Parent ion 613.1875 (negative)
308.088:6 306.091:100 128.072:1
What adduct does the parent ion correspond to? [2M-H]-. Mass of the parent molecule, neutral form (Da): 307.0975. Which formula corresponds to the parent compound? C16H18ClNO3. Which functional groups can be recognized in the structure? carboxylic acid; amide; benzene ring; aryl chloride. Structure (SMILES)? O=C(O)C1CCC(NC(=O)C2CC2c2ccc(Cl)cc2)C1. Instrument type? Bruker timsTOF Pro 2. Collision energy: 20/40/60 eV combined. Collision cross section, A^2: 242.7.
